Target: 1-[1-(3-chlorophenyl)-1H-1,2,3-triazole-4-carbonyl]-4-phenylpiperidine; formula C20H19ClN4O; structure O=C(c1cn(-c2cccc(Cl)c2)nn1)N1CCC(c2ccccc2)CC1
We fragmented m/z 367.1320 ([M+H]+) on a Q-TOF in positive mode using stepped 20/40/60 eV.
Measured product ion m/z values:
strong:
180.022, 160.113 [C11H14N+], 91.055 [C7H7+]
medium:
178.006, 339.127, 111.000 [C6H4Cl+], 145.053, 160.077 [C10H10NO+]
weak:
145.102 [C11H13+], 138.011, 116.051, 162.128 [C11H16N+], 150.012, 367.133 [C20H20ClN4O+], 311.133, 188.108 [C12H14NO+], 162.011, 144.045, 115.055 [C9H7+]
Ion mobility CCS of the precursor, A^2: 194.7
